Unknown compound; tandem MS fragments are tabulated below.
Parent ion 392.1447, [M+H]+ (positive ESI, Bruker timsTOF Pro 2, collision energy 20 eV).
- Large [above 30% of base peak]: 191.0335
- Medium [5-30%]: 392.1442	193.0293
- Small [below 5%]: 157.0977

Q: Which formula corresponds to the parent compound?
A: C19H22FN3O3S
Q: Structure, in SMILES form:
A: NC(=O)COC1CCN(CC(=O)NC(c2ccc(F)cc2)c2cccs2)C1
